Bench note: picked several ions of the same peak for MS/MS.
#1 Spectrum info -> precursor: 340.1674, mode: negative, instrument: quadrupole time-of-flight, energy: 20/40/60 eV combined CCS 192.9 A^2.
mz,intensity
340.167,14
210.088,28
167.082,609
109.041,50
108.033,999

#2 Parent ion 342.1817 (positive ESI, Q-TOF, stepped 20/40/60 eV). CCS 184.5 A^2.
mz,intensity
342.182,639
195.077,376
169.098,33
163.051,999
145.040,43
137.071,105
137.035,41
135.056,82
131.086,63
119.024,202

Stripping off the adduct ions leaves 341.1747 from 340.1674 as [M-H]-; 341.1744 from 342.1817 as [M+H]+.
Formula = C19H23N3O3
Fragments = from the [M-H]- precursor, 167.082 C8H11N2O2-; 109.041 C5H5N2O-; 108.033 C5H4N2O-
Smiles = COCCn1cc(NC(=O)NC2(C)Cc3ccccc3C2)ccc1=O
